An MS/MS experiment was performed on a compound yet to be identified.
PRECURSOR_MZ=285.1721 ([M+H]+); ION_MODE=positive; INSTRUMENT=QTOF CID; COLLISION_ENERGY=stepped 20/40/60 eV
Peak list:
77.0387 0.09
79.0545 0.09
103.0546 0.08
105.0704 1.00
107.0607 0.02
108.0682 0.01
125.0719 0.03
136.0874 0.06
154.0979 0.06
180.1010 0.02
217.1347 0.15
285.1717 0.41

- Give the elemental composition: C16H20N4O
- functional_groups: amide, tertiary amine, benzene ring, pyrazole
- What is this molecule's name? N-[(4-methylphenyl)methyl]-2-[3-(1H-pyrazol-1-yl)azetidin-1-yl]acetamide
- Putative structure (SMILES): Cc1ccc(CNC(=O)CN2CC(n3cccn3)C2)cc1
